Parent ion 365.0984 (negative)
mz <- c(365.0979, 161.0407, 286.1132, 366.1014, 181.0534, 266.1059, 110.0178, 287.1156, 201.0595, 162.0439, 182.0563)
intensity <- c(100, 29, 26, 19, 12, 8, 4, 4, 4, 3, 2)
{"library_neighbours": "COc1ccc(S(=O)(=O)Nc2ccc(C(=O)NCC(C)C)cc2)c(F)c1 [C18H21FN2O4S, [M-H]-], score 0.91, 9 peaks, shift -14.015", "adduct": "[M-H]-", "neutral_mass": "366.1050", "candidate_formulas": "C17H19FN2O4S (+2.0 ppm), C12H14N8O6 (+5.6 ppm), C14H19N6O2PS (+7.9 ppm), C17H16F2N2O5 (+8.1 ppm); 133 CHNOPSFCl formulas within 10 ppm", "formula": "C17H19FN2O4S", "precursor_ion": "C17H18FN2O4S-", "fragments": "110.0178 C6H3FO-", "rdbe": "9", "smiles": "COc1ccc(S(=O)(=O)Nc2ccc(C(=O)NC(C)C)cc2)c(F)c1", "instrument": "Bruker timsTOF Pro 2", "collision_energy": "20/40/60 eV combined", "ccs": "192.6"}
